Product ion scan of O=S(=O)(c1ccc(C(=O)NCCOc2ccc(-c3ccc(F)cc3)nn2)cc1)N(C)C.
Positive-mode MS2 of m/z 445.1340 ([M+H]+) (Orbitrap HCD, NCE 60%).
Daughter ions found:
moz = [148.075, 255.079, 147.068, 212.037, 191.061, 179.057, 191.118, 92.016, 104.025, 164.070, 105.033, 120.080, 146.060]
I = [100, 89, 79, 50, 38, 19, 14, 8, 6, 5, 4, 2, 2]
label = ["C9H10NO+", "C11H15N2O3S+", "", "C9H10NO3S+", "", "", "", "C2H6NOS+", "", "C9H10NO2+", "C7H5O+", "C8H10N+", "C9H8NO+"]
